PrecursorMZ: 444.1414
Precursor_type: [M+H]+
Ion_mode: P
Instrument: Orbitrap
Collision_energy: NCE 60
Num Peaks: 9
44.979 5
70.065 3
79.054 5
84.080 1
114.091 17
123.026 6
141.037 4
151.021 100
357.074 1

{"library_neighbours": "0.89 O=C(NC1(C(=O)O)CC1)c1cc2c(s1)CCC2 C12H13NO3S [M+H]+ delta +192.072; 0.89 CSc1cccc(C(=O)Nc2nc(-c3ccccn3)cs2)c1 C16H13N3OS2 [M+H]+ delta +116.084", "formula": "C22H25N3O3S2", "smiles": "COc1ccc2sc(N(CCN3CCOCC3)C(=O)c3ccc(SC)cc3)nc2c1"}
